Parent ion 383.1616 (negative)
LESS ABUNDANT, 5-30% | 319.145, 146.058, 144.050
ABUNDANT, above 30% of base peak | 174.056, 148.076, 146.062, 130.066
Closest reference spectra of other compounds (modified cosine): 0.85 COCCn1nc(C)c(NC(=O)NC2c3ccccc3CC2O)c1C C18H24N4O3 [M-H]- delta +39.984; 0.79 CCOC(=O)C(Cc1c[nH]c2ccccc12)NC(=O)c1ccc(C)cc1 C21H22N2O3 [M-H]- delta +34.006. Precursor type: [M+HCOO]-. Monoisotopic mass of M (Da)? 338.1630. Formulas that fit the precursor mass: C20H22N2O3 (+1.0 ppm), C10H23FN8O2S (-4.4 ppm), C13H27N2O6P (+8.1 ppm); 45 CHNOPSFCl formulas within 10 ppm. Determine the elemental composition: C20H22N2O3. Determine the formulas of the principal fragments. 319.145 C20H19N2O2-; 174.056 C10H8NO2-; 148.076 C9H10NO-; 146.062 C9H8NO-; 130.066 C9H8N-. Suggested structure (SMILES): COc1ccccc1C1CC1NC(=O)NC1c2ccccc2CC1O. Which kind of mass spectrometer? Bruker timsTOF Pro 2. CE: stepped 20/40/60 eV. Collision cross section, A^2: 196.0.
